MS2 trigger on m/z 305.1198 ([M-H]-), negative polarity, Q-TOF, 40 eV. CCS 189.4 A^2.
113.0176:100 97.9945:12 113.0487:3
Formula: C13H18N6OS
Name: 1-[(5-cyclobutyl-4-methyl-4H-1,2,4-triazol-3-yl)methyl]-3-(4-methyl-1,3-thiazol-2-yl)urea
Smiles: C1CCC1c1nnc(CNC(=O)Nc2nc(C)cs2)n1C
